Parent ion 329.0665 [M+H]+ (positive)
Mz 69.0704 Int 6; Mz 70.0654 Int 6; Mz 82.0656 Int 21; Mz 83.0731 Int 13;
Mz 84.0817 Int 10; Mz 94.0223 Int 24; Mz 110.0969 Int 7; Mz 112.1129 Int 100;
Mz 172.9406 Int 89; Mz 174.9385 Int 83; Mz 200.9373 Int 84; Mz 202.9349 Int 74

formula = C14H18BrFN2O
diagnostic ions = 84.0817 = tetrahydropyridinium (piperidine type)
rdbe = 6
smiles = CN1CCC(CNC(=O)c2cc(F)ccc2Br)CC1
instrument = Bruker timsTOF Pro 2
collision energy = 60 eV
ccs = 163.2
